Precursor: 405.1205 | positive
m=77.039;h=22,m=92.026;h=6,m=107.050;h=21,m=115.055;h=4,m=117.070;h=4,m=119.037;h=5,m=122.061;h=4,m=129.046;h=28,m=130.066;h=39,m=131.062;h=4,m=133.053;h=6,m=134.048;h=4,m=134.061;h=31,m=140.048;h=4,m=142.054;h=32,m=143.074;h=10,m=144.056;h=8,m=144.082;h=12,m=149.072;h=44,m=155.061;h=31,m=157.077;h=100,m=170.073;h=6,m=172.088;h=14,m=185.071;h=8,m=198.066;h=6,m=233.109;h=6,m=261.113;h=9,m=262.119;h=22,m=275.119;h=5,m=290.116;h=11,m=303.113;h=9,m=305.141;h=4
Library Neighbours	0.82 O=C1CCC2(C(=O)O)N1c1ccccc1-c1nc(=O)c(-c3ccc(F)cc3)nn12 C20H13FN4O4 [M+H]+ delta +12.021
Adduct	[M+H]+
Formula	C21H16N4O5
Precursor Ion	C21H17N4O5+
Smiles	COc1ccc(-c2nn3c(nc2=O)-c2ccccc2N2C(=O)CCC23C(=O)O)cc1
Instrument	Bruker timsTOF Pro 2
Collision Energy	60 eV
Ccs	193.1
